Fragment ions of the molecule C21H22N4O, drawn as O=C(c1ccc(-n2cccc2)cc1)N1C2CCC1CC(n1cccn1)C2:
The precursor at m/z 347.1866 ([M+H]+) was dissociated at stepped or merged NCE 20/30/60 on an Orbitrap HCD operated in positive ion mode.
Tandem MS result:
strong (>30%): 170.060 [C11H8NO+] 142.065 [C10H8N+]
medium (5-30%): 347.186 [C21H23N4O+] 115.054
weak (<5%): 279.149 [C18H19N2O+] 160.075 118.065 [C8H8N+]
